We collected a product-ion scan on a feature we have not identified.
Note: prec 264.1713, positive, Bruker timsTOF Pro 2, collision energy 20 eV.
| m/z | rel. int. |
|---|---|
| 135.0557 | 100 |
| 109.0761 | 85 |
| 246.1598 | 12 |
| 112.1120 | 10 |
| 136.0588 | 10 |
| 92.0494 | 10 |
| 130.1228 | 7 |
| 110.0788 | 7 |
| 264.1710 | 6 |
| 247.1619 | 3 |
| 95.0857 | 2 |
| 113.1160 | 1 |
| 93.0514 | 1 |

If [M+H]+ is correct, the neutral compound is 264.1713 - 1.0073 = 263.1640 Da.
We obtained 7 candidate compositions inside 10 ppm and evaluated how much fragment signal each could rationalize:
C7H21N9S -0.1 ppm, 39%
C14H21N3O2 +2.5 ppm, 91%
C9H22ClN7 +5.7 ppm, 45%
C7H18FN9O +8.3 ppm, 47%
Preferred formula C14H21N3O2 -- +2.5 ppm, RDBE 6, strongest fragment support.
Annotated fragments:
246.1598 C14H20N3O+, loss of water (H2O)
135.0557 C7H7N2O+, loss of C7H15NO
112.1120 C7H14N+, loss of C7H8N2O2
109.0761 C6H9N2+, loss of C8H13NO2
92.0494 C6H6N+, loss of C8H16N2O2
Substructures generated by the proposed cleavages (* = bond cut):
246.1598 *C1(CNC(=O)NCc2ccccn2)CCCCC1
135.0557 *C(=O)NCc1ccccn1
112.1120 *NCC1(*)CCCCC1
109.0761 *NCc1ccccn1
Solution: 3-[(1-hydroxycyclohexyl)methyl]-1-[(pyridin-2-yl)methyl]urea (C14H21N3O2), SMILES n1ccccc1CNC(=O)NCC1(O)CCCCC1.
